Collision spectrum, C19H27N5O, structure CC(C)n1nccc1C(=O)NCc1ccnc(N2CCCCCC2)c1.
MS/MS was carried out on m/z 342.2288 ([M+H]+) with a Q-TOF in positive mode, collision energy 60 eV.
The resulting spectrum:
80.050:232 92.050:130 95.024:999 107.061:445 122.072:123 124.088:299 132.069:141 133.077:194 136.088:494 145.077:188 146.083:140 150.067:187 162.067:328 177.140:171 189.139:232 204.151:222 206.166:703 230.104:119 232.145:310
